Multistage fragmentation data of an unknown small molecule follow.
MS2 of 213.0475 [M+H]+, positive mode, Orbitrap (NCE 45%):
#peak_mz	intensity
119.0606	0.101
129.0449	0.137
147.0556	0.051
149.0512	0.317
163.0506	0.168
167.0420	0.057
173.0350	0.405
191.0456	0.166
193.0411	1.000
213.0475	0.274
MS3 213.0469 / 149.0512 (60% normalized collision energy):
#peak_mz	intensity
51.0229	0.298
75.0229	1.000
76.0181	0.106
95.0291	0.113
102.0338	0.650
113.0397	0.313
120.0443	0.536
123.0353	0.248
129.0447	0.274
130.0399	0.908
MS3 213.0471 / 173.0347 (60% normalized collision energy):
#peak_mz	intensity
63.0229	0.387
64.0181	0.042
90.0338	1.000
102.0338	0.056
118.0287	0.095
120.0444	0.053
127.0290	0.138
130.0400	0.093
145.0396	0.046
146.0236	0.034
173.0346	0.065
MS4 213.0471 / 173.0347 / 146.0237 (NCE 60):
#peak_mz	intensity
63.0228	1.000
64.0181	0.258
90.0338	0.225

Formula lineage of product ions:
C9H7F2N2O2+, minus CHFO2 gives C8H6FN2+
C9H7F2N2O2+, minus F2H2 gives C9H5N2O2+, minus CHN gives C8H4NO2+
Formula	C9H6F2N2O2
Name	2-(difluoromethyl)-1H-1,3-benzodiazole-5-carboxylic acid
Smiles	O=C(O)c1ccc2nc(C(F)F)[nH]c2c1
